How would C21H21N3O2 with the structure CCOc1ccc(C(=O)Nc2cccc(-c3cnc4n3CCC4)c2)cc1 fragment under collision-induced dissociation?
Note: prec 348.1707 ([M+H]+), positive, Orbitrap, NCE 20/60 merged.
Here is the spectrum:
(121.0280,204) = C7H5O2+; (149.0593,53) = C9H9O2+; (172.0994,21) = C11H12N2+; (199.1101,605) = C12H13N3+; (200.1179,45) = C12H14N3+; (201.1019,22); (226.0975,26) = C13H12N3O+; (319.1317,22) = C19H17N3O2+; (320.1395,89) = C19H18N3O2+; (348.1703,1000) = C21H22N3O2+
